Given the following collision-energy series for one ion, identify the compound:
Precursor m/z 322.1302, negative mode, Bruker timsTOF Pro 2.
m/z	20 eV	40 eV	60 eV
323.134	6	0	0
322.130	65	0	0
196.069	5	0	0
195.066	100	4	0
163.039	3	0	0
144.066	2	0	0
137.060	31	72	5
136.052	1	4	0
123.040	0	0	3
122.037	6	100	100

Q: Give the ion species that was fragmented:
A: [M-H]-
Q: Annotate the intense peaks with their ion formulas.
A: 137.060 C8H9O2-; 122.037 C7H6O2-
Q: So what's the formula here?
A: C16H21NO6
Q: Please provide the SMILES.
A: C(Oc1ccc(C)cc1OC)C(=O)N1CCOC(CC(=O)O)C1
